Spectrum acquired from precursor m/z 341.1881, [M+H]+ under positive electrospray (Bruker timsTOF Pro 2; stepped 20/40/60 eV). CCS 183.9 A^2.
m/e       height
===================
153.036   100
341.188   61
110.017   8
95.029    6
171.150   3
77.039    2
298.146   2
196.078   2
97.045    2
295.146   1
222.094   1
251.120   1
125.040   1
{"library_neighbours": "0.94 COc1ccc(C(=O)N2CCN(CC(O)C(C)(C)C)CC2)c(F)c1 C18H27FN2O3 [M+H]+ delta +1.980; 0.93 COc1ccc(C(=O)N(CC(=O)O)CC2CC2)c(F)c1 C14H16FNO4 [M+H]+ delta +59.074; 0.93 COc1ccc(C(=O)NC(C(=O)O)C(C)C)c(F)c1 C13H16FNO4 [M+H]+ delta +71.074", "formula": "C17H25FN2O4", "fragments": "153.036 C8H6FO2+; 110.017 C6H3FO+; 95.029 C6H4F+", "diagnostic_ions": "77.039 = phenyl", "groups": "amide, alcohol, methoxy, tertiary amine, benzene ring, piperazine, aryl fluoride", "smiles": "CCOCC(O)CN1CCN(C(=O)c2ccc(OC)cc2F)CC1"}
